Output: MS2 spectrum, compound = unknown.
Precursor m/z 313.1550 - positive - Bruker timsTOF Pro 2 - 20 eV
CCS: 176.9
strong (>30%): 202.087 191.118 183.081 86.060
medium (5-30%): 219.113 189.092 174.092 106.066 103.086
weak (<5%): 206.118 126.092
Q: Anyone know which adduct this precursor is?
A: [M+H]+
Q: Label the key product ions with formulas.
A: 219.113 C12H15N2O2+; 202.087 C12H12NO2+; 191.118 C11H15N2O+; 183.081 C13H11O+; 86.060 C4H8NO+
Q: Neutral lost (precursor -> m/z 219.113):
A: C6H6O
Q: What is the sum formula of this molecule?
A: C18H20N2O3
Q: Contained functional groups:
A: amide; benzene ring
Q: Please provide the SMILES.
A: NC(=O)CCCNC(=O)C(Oc1ccccc1)c1ccccc1
Q: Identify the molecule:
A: 4-(2-phenoxy-2-phenylacetamido)butanamide
